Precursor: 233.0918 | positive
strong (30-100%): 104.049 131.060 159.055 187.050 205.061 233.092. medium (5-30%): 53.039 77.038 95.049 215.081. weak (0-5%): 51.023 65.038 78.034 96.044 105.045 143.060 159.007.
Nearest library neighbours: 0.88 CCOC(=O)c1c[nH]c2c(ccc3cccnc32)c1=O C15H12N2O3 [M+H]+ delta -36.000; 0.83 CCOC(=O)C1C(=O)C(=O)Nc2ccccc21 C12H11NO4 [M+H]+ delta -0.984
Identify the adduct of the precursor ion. [M+H]+
Neutral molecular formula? C12H12N2O3
Formula, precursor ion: C12H13N2O3+
Predicted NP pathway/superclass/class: Alkaloids > Nicotinic acid alkaloids
SMILES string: CCn1cc(C(=O)O)c(=O)c2ccc(C)nc21
Assigned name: nalidixic acid
Source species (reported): Phaseolus vulgaris
Instrument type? Orbitrap ID-X, MSn scans merged into one pseudo-MS2
CE: NCE 20/40/45/60 merged
